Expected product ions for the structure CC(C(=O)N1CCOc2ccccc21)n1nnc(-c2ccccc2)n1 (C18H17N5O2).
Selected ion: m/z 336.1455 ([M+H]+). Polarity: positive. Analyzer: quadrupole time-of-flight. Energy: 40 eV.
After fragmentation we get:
162.092;100[C10H12NO+] 132.081;53[C9H10N+] 190.087;32[C11H12NO2+] 134.060;21[C8H8NO+] 120.045;12[C7H6NO+] 160.076;12[C10H10NO+] 147.068;11[C7H7N4+] 91.054;10[C7H7+] 134.097;8[C9H12N+] 121.065;8[C8H9O+] 119.052;8 104.050;8[C7H6N+]
